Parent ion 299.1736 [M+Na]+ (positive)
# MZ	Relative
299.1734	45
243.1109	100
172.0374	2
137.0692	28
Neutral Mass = 276.1838
Candidate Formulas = C13H25FN2O3 (-2.0 ppm), C16H24N2O2 (+2.2 ppm), C9H21FN8O (+7.8 ppm); 7 CHNOPSFCl formulas within 10 ppm
Formula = C16H24N2O2
Neutral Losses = C4H8 (butene) to 243.1109
Smiles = c1cccc(CNC(=O)N(C)CC=C)c1OC(C)(C)C
Instrument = Bruker timsTOF Pro 2
Collision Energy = 20 eV
Ccs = 172.4
